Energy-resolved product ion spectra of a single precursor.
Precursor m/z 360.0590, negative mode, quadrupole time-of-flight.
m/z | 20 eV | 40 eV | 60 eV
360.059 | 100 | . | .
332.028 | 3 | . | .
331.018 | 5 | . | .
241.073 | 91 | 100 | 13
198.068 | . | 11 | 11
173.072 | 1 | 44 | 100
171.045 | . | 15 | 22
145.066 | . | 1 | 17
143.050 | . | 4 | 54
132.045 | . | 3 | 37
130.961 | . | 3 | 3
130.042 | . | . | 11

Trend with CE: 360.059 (C15H14N5O2S2-) dominant early, 173.072 (C10H9N2O-) dominant late.
Adduct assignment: [M-H]-
Provide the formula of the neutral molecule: C15H15N5O2S2
Deduced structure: CCSc1nnc(NC(=O)c2cc(-c3cc(C)ccc3O)n[nH]2)s1
